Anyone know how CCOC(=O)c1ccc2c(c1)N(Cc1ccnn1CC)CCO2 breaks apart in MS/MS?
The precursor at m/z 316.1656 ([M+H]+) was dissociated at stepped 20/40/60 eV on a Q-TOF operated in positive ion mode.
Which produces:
strong (>30%): 270.124
medium (5-30%): 109.076 81.045 192.066 133.053 220.097 164.035
weak (<5%): 161.047 95.061 185.083 316.166 160.040
Ion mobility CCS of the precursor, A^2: 176.5
